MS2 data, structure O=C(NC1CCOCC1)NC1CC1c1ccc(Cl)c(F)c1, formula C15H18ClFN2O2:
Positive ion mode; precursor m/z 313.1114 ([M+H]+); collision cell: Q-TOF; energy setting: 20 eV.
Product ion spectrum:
strong (>30%): 102.092 [C5H12NO+] 186.049 [C9H10ClFN+]
medium (5-30%): 85.065 [C5H9O+] 143.006 [C7H5ClF+]
weak (<5%): 169.022 [C9H7ClF+] 313.112 [C15H19ClFN2O2+]
